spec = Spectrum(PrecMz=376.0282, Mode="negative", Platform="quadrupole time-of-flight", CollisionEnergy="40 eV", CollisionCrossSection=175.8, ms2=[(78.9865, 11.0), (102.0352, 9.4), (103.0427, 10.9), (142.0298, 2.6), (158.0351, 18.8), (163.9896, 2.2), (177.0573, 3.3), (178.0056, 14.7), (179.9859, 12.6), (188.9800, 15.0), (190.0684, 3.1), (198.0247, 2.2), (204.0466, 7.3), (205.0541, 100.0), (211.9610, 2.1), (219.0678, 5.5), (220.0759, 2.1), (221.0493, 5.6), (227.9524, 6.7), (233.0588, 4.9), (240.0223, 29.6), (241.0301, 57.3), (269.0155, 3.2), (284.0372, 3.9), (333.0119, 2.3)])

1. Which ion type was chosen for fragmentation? [M-H]-
2. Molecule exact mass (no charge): 377.0349
3. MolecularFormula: C15H12ClN5O3S
4. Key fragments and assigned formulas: 188.9800 C7H6ClO2S-; 103.0427 C7H5N-; 102.0352 C7H4N-; 78.9865 CH3O2S-
5. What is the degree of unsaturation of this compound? 12
6. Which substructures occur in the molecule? amide, sulfone, benzene ring, aryl chloride
7. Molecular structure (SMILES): CS(=O)(=O)c1ccc(Cl)c(C(=O)Nc2cccc(-c3nnn[nH]3)c2)c1
